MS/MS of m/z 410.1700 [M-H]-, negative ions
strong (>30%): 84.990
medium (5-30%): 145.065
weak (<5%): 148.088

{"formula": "C20H24F3N3O3", "rdbe": "9", "smiles": "Cc1c(CCC(=O)NC2(c3cccc(OC(F)(F)F)c3)CCOCC2)cnn1C", "instrument": "Orbitrap ID-X", "collision_energy": "NCE 60"}
